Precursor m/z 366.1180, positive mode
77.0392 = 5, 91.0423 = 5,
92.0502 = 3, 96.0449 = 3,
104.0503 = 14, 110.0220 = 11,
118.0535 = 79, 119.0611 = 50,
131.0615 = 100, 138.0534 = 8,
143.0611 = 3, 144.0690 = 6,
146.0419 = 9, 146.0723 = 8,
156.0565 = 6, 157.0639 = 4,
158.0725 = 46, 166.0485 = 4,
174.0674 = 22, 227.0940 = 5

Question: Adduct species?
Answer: [M+H]+
Question: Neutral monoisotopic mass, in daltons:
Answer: 365.1100
Question: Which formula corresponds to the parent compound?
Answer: C16H14F3N5O2
Question: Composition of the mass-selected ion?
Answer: C16H15F3N5O2+
Question: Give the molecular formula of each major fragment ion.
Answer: 166.0485 C6H7F3NO+, 138.0534 C5H7F3N+, 110.0220 C3H3F3N+
Question: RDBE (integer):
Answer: 11
Question: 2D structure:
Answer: O=C1CC(c2nc(Cn3cnc4ccccc43)no2)CN1CC(F)(F)F
Question: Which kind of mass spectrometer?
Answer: Bruker timsTOF Pro 2
Question: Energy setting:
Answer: 60 eV
Question: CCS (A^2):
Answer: 172.2
